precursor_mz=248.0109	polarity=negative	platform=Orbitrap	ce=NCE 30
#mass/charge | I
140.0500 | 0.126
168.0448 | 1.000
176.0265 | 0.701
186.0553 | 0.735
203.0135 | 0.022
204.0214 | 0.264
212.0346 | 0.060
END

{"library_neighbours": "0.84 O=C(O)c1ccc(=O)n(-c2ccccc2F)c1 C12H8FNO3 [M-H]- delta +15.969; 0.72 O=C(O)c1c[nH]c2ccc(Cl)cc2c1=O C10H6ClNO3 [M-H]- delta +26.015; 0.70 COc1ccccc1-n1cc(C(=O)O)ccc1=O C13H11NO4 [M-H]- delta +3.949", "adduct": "[M-H]-", "formula": "C12H8ClNO3", "fragments": "204.0214 C11H7ClNO-; 176.0265 C10H7ClN-; 168.0448 C11H6NO-", "groups": "carboxylic acid; benzene ring; pyridine; aryl chloride", "smiles": "O=C(O)c1ccc(=O)n(-c2cccc(Cl)c2)c1"}
